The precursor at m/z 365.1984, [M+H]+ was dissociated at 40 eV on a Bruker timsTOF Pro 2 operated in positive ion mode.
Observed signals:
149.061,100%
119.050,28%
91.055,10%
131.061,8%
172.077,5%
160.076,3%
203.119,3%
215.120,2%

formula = C21H24N4O2
groups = amide; methoxy; tertiary amine; benzene ring; piperazine; imidazole
smiles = COCc1ccccc1C(=O)N1CCN(Cc2nc3ccccc3[nH]2)CC1
